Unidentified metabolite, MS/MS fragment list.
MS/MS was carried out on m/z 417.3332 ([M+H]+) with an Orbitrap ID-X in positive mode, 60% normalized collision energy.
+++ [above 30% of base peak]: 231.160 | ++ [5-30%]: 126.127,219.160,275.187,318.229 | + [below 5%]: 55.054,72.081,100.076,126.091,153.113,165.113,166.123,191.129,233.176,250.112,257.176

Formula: C23H40N6O
Name: N-[2-(AZEPAN-1-YL)ETHYL]-3-{1-[6-(PROPYLAMINO)PYRIMIDIN-4-YL]PIPERIDIN-3-YL}PROPANAMIDE
Smiles: CCCNc1cc(N2CCCC(CCC(=O)NCCN3CCCCCC3)C2)ncn1
